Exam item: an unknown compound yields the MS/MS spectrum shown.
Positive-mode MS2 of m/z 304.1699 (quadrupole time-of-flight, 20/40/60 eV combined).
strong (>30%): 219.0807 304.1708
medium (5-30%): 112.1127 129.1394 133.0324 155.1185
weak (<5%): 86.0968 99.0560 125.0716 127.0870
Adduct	[M+H]+
Neutral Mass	303.1617
Precursor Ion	C13H26N3O3S+
Fragments	219.0807 C8H15N2O3S+; 155.1185 C8H15N2O+; 112.1127 C7H14N+
Neutral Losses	C5H11N (piperidine) to 219.0807
Formula	C13H25N3O3S
Rdbe	3
Groups	tertiary amine; urea; piperidine
Smiles	C1CCCN(CCNC(=O)NCC2CCS(=O)(=O)C2)C1
Name	3-[(1,1-dioxo-1lambda6-thiolan-3-yl)methyl]-1-[2-(piperidin-1-yl)ethyl]urea
